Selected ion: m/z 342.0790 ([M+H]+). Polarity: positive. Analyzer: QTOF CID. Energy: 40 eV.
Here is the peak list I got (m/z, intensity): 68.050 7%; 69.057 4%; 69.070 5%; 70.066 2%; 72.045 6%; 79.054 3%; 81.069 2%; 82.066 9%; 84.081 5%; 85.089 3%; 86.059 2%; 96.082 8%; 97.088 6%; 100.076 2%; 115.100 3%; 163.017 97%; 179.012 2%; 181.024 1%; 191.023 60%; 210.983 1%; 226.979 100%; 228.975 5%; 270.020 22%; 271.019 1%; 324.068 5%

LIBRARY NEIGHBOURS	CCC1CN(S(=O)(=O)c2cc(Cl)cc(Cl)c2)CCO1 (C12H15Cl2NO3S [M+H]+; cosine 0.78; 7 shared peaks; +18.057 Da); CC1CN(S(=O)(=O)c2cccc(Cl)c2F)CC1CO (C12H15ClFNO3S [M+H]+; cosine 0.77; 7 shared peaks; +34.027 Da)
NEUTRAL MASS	341.0709
FORMULA	C13H15F4NO3S
SMILES	O=S(=O)(c1ccc(F)c(C(F)(F)F)c1)N1CCCC(CO)C1
NAME	{1-[4-fluoro-3-(trifluoromethyl)benzenesulfonyl]piperidin-3-yl}methanol
